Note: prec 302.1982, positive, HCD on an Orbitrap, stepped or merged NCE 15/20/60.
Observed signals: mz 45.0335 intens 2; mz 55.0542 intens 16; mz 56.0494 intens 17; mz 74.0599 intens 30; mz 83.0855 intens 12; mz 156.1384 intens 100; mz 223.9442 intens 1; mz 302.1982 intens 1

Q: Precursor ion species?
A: [M+H]+
Q: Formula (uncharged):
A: C16H23N5O
Q: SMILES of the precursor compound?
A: OCCN(Cc1nnnn1-c1ccccc1)C1CCCCC1
